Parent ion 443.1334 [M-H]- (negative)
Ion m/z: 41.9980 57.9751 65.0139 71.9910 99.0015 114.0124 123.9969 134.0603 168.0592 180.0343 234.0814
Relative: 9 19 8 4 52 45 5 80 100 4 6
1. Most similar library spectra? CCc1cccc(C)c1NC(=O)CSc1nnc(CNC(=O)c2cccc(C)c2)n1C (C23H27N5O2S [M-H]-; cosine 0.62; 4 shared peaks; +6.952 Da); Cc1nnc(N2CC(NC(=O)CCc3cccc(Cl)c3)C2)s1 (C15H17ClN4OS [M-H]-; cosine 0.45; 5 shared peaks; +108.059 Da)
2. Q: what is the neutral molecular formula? C20H24N6O2S2
3. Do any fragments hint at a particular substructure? 41.9980 = cyanate
4. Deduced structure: Cc1cccc(C(=O)NC(c2nnc(SCC(=O)Nc3nccs3)n2C)C(C)C)c1
5. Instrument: Orbitrap ID-X
6. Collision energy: NCE 60
